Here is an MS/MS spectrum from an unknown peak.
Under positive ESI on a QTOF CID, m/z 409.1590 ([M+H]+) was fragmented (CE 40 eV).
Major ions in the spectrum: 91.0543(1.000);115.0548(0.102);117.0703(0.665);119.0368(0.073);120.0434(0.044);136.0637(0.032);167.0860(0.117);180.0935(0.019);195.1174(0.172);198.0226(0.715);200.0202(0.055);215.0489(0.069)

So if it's [M+H]+, the molecule itself is 409.1590 - 1.0073 = 408.1517 Da.
formula_candidates=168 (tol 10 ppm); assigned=C23H24N2O3S; error=+2.4 ppm; rdbe=13
Peak-by-peak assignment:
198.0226 C8H8NO3S+, loss of C15H17N
195.1174 C15H15+, loss of C8H10N2O3S
167.0860 C13H11+, loss of C10H14N2O3S
119.0368 C7H5NO+, loss of C16H20NO2S
117.0703 C9H9+, loss of C14H16N2O3S
115.0548 C9H7+, loss of C14H18N2O3S
91.0543 C7H7+, loss of C16H18N2O3S; benzyl/tropylium
Fragment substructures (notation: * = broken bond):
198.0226 *C(=O)c1ccc(NS(C)(=O)=O)cc1
195.1174 *C(C)C(c1ccccc1)c1ccccc1
167.0860 *C(c1ccccc1)c1ccccc1
Hence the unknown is CC(NC(=O)c1ccc(NS(C)(=O)=O)cc1)C(c1ccccc1)c1ccccc1, corresponding to C23H24N2O3S.
